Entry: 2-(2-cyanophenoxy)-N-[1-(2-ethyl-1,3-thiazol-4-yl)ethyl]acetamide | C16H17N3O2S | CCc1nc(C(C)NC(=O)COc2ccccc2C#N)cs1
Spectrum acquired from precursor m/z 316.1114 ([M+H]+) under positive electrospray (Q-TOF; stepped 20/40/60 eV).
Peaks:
316.112 6 | 142.050 5 | 140.053 100 | 125.030 11 | 85.011 14
Ion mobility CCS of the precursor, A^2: 170.3
